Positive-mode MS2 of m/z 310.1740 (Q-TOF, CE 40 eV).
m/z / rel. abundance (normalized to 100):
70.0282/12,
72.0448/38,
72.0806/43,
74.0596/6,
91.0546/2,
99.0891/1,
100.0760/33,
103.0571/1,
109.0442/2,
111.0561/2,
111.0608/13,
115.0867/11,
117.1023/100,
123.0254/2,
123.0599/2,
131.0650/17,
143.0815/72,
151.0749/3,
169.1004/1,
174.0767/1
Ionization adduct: [M+H]+. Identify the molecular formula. C13H22F3N3O2. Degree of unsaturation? 3. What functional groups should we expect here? amide; urea; trifluoromethyl. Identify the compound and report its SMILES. CC(NC(=O)NC(C1CCCC1)C(F)(F)F)C(=O)N(C)C. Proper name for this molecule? (2S)-2-{[(1-cyclopentyl-2,2,2-trifluoroethyl)carbamoyl]amino}-N,N-dimethylpropanamide.
